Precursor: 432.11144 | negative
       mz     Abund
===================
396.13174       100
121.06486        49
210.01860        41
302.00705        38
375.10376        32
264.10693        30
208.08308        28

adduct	[M+Cl]-
neutral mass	397.1418
candidate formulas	C19H20ClN7O (+0.6 ppm), C12H26ClF2N3O7 (-1.8 ppm), C13H21F6N3O4 (-4.0 ppm), C16H26ClF2N3O2S (+4.5 ppm); 64 CHNOPSFCl formulas within 5 ppm
formula	C19H20ClN7O
smiles	Cc1ccc(NC(=O)C2CCCN(c3ccc(-n4cncn4)nn3)C2)c(Cl)c1
instrument	Orbitrap ID-X
collision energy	NCE 30
